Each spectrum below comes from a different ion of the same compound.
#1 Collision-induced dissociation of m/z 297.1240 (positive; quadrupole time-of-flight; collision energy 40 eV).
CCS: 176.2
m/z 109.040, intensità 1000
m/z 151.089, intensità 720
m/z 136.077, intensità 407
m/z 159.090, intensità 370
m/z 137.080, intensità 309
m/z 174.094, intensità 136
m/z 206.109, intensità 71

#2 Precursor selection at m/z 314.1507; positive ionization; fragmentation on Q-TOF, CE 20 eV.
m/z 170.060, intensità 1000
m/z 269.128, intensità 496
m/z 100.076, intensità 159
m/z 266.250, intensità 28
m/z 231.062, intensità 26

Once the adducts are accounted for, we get 313.1433 from 297.1240 as [M+H-NH3]+, 313.1434 from 314.1507 as [M+H]+.
formula: C17H19N3O3
fragments: from the [M+H-NH3]+ precursor, 151.089 C8H11N2O+, 109.040 C5H5N2O+
smiles: COC1CC(C(N)=O)N(C(=O)c2ccc(-c3ccccc3)[nH]2)C1
